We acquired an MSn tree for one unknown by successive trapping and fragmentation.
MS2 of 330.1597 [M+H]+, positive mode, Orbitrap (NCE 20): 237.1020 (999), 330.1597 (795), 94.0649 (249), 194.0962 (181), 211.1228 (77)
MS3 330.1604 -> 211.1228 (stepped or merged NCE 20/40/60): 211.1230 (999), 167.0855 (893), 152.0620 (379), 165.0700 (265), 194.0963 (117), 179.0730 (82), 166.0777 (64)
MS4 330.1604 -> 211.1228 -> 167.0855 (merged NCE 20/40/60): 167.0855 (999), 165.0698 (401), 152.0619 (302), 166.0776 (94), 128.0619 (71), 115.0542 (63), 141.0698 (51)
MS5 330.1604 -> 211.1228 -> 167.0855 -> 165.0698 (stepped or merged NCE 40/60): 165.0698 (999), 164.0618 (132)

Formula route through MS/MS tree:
C21H20N3O+ -(C7H5NO)-> C14H15N2+ -(CH4N2)-> C13H11+ -(H2)-> C13H9+
What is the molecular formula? C21H19N3O
2D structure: CC(=NNC(=O)Nc1ccccc1)c1ccc(-c2ccccc2)cc1
